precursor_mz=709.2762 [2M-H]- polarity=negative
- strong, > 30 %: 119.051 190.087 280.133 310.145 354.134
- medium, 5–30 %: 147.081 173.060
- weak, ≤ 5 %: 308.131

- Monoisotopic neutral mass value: 355.1420
- Neutral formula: C20H21NO5
- Which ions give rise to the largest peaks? 354.134 C20H20NO5-; 310.145 C19H20NO3-; 280.133 C18H18NO2-; 190.087 C11H12NO2-; 119.051 C8H7O-
- Canonical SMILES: COc1ccc(CNC(=O)CC2CCOc3ccccc32)cc1C(=O)O
- Instrument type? Bruker timsTOF Pro 2
- Which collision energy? 40 eV
- Collision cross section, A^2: 260.7
